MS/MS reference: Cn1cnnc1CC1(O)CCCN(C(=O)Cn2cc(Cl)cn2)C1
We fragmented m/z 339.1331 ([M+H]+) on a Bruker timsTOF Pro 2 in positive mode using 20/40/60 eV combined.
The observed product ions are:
- s, 30-100%: 339.1342 [C14H20ClN6O2+], 179.1295 [C9H15N4+], 115.0061 [C4H4ClN2+], 96.0813 [C6H10N+]
- m, 5-30%: 98.0717 [C4H8N3+], 321.1231 [C14H18ClN6O+], 237.1351 [C11H17N4O2+], 150.1030 [C8H12N3+], 242.0696 [C10H13ClN3O2+], 162.1029 [C9H12N3+], 197.1401 [C9H17N4O+], 84.0562 [C3H6N3+], 148.0873 [C8H10N3+], 112.0761 [C6H10NO+]
- w, 0-5%: 238.0746 [C11H13ClN3O+], 97.0755, 191.1294 [C10H15N4+], 94.0657 [C6H8N+], 87.9954, 108.0812 [C7H10N+]
CCS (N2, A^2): 174.2
